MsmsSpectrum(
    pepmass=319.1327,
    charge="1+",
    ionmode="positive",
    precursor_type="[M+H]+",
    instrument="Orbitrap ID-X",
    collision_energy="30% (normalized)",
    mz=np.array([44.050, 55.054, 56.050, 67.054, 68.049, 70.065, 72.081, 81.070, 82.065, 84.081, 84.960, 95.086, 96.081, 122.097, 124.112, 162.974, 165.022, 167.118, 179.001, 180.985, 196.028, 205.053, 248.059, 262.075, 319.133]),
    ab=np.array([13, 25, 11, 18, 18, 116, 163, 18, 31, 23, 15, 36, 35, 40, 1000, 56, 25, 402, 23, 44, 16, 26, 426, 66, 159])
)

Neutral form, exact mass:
318.1247
What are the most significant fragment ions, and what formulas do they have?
248.059 C12H11ClN3O+; 124.112 C8H14N+; 72.081 C4H10N+
Mass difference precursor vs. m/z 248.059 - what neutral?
C4H9N
What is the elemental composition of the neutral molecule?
C16H19ClN4O
Count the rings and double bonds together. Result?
9
SMILES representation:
Clc1cccc(-c2nnc(NC3CCN(C4CC4)CC3)o2)c1
Name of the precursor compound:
N-[5-(3-chlorophenyl)-1,3,4-oxadiazol-2-yl]-1-cyclopropylpiperidin-4-amine
